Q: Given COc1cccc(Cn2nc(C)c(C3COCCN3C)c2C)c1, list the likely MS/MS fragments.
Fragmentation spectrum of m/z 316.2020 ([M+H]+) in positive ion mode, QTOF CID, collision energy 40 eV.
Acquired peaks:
strong (>30%): 121.0652
medium (5-30%): 77.0388 91.0544
weak (<5%): 109.0761 164.1187
